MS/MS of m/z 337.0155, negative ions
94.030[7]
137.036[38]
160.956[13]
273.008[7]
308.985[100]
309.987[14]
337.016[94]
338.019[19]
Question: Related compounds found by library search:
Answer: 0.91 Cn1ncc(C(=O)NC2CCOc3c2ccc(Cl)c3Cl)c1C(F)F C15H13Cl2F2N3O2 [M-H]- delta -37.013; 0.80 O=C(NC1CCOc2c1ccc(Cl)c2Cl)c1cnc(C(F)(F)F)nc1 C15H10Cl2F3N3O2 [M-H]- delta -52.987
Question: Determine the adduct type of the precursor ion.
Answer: [M-H]-
Question: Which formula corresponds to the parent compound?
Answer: C15H12Cl2N2O3
Question: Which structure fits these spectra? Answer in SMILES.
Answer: O=C(NC1CCOc2c1ccc(Cl)c2Cl)c1cccc(=O)[nH]1
Question: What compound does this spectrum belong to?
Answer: N-(7,8-dichloro-3,4-dihydro-2H-1-benzopyran-4-yl)-6-oxo-1,6-dihydropyridine-2-carboxamide
Question: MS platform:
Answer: Bruker timsTOF Pro 2
Question: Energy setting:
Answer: 20 eV
Question: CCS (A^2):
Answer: 176.5
